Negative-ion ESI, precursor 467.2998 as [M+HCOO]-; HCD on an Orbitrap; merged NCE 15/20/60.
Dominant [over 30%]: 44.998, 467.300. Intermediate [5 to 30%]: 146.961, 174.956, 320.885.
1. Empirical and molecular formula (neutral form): C25H42O5
2. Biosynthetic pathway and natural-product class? Terpenoids / Steroids
3. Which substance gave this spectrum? Methyl cholate
4. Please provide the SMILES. COC(=O)CCC(C)C1CCC2C3C(O)CC4CC(O)CCC4(C)C3CC(O)C12C
